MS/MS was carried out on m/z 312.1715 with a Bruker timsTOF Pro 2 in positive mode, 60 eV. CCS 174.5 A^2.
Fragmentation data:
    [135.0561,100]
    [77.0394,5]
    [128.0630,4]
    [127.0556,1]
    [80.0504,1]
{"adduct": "[M+H]+", "formula": "C18H21N3O2", "smiles": "O=C(NCC1CCOC1c1ccccc1)c1n[nH]c2c1CCC2"}
